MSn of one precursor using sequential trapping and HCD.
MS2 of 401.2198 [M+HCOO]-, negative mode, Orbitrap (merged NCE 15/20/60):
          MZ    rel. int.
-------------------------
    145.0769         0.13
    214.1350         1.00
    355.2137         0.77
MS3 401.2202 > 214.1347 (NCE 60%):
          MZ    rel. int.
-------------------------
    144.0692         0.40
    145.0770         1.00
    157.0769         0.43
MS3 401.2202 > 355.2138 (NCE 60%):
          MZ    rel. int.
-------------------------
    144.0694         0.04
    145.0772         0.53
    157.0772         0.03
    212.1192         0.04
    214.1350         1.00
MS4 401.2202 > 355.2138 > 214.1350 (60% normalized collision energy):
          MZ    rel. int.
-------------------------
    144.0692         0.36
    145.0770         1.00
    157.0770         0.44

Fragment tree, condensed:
C21H29N4O4- -(C8H13NO4)-> C13H16N3-
C21H29N4O4- -(CH2O2)-> C20H27N4O2- -(C7H11NO2)-> C13H16N3-
Neutral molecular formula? C20H28N4O2
Connectivity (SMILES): CCNC(=O)CCCC(=O)N1CCCC(c2nc3ccc(C)cc3[nH]2)C1
What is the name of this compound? N-ethyl-5-[3-(5-methyl-1H-1,3-benzodiazol-2-yl)piperidin-1-yl]-5-oxopentanamide
